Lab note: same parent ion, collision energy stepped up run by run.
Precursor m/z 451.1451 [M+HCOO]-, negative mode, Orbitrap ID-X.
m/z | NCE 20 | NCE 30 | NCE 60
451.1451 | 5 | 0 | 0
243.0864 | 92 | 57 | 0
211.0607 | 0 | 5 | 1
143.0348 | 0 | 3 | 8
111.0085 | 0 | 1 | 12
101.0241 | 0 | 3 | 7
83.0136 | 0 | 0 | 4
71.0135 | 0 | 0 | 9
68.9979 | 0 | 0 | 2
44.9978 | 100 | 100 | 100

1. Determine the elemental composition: C17H26O11
2. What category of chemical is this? Prenol lipids / Terpene glycosides
3. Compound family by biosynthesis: Terpenoids; Monoterpenoids; Iridoids monoterpenoids
4. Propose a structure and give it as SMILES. COC(=O)C1=COC(OC2OC(CO)C(O)C(O)C2O)C2C(C)C(O)C(O)C12
5. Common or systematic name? 6beta-hydroxyloganin
